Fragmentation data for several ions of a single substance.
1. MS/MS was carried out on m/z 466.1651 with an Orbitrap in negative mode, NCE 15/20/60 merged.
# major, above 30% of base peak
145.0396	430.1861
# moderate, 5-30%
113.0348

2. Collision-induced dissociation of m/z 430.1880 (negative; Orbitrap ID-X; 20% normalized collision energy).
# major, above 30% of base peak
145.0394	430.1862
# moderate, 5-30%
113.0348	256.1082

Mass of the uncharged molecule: 431.1957 from 466.1651 as [M+Cl]-; 431.1953 from 430.1880 as [M-H]-.
Formula: C24H25N5O3
Class: Carboxylic acids and derivatives
Smiles: CC(NC(=O)C(C)n1cnc2ccccc2c1=O)C(=O)NCCc1c[nH]c2ccccc12
Name: (2S)-N-[2-(1H-indol-3-yl)ethyl]-2-[2-(4-oxoquinazolin-3-yl)propanoylamino]propanamide
